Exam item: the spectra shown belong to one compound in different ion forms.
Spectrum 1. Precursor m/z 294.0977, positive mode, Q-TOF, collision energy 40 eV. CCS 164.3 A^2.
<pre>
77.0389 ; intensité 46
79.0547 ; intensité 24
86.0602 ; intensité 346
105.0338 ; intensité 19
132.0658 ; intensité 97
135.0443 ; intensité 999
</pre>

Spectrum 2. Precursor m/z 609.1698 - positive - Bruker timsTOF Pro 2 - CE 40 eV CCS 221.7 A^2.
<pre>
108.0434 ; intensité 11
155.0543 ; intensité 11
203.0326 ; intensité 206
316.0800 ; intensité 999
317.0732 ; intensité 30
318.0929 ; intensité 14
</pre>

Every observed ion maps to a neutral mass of 293.0904 from 294.0977 as [M+H]+; 293.0903 from 609.1698 as [2M+Na]+.
Formula: C14H15NO6
Fragments: from the [2M+Na]+ precursor, 316.0800 C14H15NNaO6+
Smiles: O=C(O)C1COCCN1C(=O)Cc1ccc2c(c1)OCO2
Name: 4-[2-(1,3-dioxaindan-5-yl)acetyl]morpholine-3-carboxylic acid
